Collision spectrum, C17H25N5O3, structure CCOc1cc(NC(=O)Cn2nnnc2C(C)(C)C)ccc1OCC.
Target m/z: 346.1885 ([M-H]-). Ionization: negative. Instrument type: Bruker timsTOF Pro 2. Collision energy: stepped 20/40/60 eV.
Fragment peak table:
over 30%: 139.099, 317.150, 346.189 | 5 to 30%: 125.084, 149.012, 150.020, 178.052, 288.111, 318.182 | up to 5%: 97.077, 99.082, 121.017, 122.025, 133.017, 147.033, 260.104, 261.112, 289.143
CCS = 197.1
